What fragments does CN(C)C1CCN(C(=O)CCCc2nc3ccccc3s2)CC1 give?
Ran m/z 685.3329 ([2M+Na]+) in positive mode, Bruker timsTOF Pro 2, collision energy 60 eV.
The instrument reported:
- large (> 30 %): 204.048 [C11H10NOS+], 354.161 [C18H25N3NaOS+]
- medium (5–30 %): 136.051
- small (≤ 5 %): 176.052
